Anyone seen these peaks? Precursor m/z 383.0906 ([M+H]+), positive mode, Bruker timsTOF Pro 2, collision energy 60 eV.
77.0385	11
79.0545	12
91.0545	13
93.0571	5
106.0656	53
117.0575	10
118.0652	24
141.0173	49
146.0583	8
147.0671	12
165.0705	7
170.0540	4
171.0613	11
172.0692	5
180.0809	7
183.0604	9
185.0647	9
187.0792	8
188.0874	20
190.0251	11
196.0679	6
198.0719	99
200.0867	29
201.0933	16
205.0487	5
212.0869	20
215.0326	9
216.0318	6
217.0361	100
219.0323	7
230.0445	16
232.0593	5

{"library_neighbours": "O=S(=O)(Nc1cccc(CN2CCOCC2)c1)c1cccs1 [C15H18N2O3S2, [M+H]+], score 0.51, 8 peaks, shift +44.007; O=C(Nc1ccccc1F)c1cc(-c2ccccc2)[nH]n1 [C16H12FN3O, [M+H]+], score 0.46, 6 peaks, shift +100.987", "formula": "C17H19FN2O3S2", "rdbe": "9", "smiles": "Cc1ccc(NC(=O)CSc2ccccc2F)cc1S(=O)(=O)N(C)C"}
